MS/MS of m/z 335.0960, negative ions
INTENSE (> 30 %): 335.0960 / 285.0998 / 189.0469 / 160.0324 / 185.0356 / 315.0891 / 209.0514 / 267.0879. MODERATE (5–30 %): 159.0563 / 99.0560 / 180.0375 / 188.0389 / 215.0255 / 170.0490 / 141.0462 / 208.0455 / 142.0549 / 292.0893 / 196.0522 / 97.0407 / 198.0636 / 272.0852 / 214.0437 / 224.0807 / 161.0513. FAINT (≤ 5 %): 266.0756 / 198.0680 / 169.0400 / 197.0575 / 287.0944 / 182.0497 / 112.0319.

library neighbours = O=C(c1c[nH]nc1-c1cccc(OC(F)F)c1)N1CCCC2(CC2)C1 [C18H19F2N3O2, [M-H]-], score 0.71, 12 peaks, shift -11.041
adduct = [M-H]-
neutral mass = 336.1034
formula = C15H14F2N4O3
fragments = 315.0891 C15H12FN4O3-, 285.0998 C14H13N4O3-, 267.0879 C14H11N4O2-, 189.0469 C10H6FN2O-, 188.0389 C10H5FN2O-, 185.0356 C10H5N2O2-, 159.0563 C9H7N2O-, 99.0560 C4H7N2O-
groups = amide; lactam; benzene ring; piperazine; pyrazole
smiles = O(c1cccc(-c2n[nH]cc2C(=O)N2CCNC(=O)C2)c1)C(F)F
instrument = Bruker timsTOF Pro 2
collision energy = 40 eV
ccs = 183.1
